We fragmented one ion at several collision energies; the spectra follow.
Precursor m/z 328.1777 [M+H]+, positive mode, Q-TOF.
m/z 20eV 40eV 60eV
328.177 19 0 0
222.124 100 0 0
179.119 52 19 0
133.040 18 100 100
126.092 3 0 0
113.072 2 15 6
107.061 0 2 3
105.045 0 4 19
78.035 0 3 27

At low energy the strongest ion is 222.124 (C11H16N3O2+), but at high energy 133.040 (C7H5N2O+) outgrows it.
fragments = 222.124 C11H16N3O2+, 179.119 C10H15N2O+, 133.040 C7H5N2O+, 113.072 C5H9N2O+, 105.045 C6H5N2+, 78.035 C5H4N+
formula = C17H21N5O2
smiles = CCc1nnc(CC2CCC(NC(=O)c3ccc(C#N)n3C)C2)o1
